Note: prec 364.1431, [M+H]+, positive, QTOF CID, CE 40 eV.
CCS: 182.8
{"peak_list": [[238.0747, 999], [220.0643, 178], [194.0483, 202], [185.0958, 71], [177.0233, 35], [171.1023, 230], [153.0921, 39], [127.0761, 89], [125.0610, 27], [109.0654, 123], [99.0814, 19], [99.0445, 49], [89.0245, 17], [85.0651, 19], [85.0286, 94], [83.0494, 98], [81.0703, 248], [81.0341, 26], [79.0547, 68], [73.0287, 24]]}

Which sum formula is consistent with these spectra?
C18H22ClN3O3
Give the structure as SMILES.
O=C(CC1CCCOC1)Nc1cc(-c2ccc(Cl)cc2)nn1CCO
